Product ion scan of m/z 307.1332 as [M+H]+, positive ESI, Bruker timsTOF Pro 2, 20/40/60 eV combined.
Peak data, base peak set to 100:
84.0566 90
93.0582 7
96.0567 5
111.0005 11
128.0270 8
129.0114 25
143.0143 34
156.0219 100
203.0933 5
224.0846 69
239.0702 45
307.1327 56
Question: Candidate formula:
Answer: C15H19ClN4O
Question: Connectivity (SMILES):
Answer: Cn1ncnc1CNc1cc(Cl)ccc1OCC1CCC1
